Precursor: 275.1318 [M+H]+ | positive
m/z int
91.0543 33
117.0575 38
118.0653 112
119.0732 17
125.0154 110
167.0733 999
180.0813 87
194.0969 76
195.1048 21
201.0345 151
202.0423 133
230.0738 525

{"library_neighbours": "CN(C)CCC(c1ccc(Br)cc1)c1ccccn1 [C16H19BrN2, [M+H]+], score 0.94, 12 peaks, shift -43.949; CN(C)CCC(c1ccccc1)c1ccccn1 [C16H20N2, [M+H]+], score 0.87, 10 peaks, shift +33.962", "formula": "C16H19ClN2", "diagnostic_ions": "125.0154 = chlorobenzyl; 91.0543 = benzyl/tropylium", "class": "Pheniramines", "name": "Dexchlorpheniramine", "smiles": "CN(C)CCC(c1ccc(Cl)cc1)c1ccccn1", "instrument": "Orbitrap ID-X", "collision_energy": "NCE 60"}
